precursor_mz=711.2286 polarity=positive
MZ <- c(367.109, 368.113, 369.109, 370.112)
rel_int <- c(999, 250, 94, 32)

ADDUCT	[2M+Na]+
FORMULA	C18H20N2O3S
INSTRUMENT	Bruker timsTOF Pro 2
COLLISION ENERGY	60 eV
CCS	273.9
